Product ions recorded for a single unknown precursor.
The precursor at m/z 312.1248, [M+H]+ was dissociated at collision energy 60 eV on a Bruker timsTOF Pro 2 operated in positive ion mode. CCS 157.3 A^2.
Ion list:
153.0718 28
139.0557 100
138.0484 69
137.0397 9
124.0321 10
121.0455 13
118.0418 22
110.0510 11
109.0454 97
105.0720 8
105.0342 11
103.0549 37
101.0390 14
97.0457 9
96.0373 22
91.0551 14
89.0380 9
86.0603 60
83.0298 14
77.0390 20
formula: C15H18FNO5
smiles: O=C(O)C1CN(C(=O)CCc2cccc(OC)c2F)CCO1
